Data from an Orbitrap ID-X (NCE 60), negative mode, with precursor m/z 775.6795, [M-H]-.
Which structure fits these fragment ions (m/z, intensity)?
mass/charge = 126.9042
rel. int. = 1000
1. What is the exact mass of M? 776.6867
2. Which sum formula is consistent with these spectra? C15H11I4NO4
3. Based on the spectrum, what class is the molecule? Amino acids, peptides, and analogues
4. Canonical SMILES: c1(I)cc(CC(N)C(=O)O)cc(I)c1Oc1cc(I)c(O)c(I)c1
5. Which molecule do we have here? L-thyroxine
6. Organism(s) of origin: Homo sapiens
